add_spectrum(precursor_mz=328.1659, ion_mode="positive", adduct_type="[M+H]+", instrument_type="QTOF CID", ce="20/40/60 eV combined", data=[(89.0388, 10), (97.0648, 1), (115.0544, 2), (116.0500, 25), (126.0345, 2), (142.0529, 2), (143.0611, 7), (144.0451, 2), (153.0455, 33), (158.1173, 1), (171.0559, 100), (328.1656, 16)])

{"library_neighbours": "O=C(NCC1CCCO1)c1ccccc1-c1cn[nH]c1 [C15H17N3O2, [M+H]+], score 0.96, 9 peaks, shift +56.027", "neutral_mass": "327.1583", "candidate_formulas": "C18H21N3O3 (+1.0 ppm), C16H23F2N3S (+1.7 ppm), C13H22ClN7O (+3.6 ppm), C11H18FN9O2 (+5.7 ppm), C15H25N3O3S (-9.3 ppm); 37 CHNOPSFCl formulas within 10 ppm", "formula": "C18H21N3O3", "groups": "amide, benzene ring, morpholine, pyrazole", "smiles": "O=C(c1ccccc1-c1cn[nH]c1)N1CCOC(C2CCCO2)C1"}
